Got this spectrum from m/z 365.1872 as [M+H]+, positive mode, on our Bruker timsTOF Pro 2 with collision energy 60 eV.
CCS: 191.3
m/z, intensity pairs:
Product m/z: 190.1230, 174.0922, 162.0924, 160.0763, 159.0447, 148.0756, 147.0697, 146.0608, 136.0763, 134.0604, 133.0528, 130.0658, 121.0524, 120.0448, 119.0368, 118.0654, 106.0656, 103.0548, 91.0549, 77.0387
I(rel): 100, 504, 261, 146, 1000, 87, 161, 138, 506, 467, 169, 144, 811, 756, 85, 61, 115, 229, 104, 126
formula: C22H24N2O3
smiles: COc1ccccc1N1CCC(NC(=O)c2oc3ccccc3c2C)CC1
